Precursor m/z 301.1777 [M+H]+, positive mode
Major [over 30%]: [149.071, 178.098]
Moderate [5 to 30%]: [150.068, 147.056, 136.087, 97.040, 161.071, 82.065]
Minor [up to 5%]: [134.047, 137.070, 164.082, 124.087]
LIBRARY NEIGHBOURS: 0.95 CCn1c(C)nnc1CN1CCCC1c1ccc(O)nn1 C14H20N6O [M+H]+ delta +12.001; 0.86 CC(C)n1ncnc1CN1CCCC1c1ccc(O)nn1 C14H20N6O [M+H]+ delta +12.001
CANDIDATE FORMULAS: C15H20N6O (+1.9 ppm), C11H25FN2O6 (+2.5 ppm), C17H26F2S (-6.3 ppm); 22 CHNOPSFCl formulas within 10 ppm
FORMULA: C15H20N6O
FRAGMENTS: 178.098 C9H12N3O+, 150.068 C7H8N3O+, 149.071 C8H9N2O+
SMILES: C1CC(c2ccc(O)nn2)N(Cc2nc(C3CC3)nn2C)C1
INSTRUMENT: Bruker timsTOF Pro 2
COLLISION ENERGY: 40 eV
CCS: 169.6
